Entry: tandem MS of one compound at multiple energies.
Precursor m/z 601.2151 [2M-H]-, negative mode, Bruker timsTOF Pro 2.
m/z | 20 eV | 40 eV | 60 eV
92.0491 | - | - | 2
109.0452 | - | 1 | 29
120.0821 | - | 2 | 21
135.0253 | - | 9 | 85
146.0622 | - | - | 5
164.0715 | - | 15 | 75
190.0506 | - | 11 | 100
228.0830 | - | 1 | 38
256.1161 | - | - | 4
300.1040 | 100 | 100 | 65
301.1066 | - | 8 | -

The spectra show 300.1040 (C17H15FNO3-) as the strongest signal at low energy, with 190.0506 (C10H8NO3-) taking its place at high energy.
{"fragments": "300.1040 C17H15FNO3-, 228.0830 C14H11FNO-, 190.0506 C10H8NO3-, 164.0715 C9H10NO2-, 135.0253 C8H4FO-, 120.0821 C8H10N-, 109.0452 C7H6F-", "formula": "C17H16FNO3", "smiles": "c1cc(NC(=O)Cc2ccc(F)cc2)ccc1CCC(=O)O"}
